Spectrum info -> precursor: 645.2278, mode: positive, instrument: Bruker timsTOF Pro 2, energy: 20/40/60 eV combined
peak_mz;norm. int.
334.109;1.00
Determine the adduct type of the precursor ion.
[2M+Na]+
Suggest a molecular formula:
C15H21NO4S
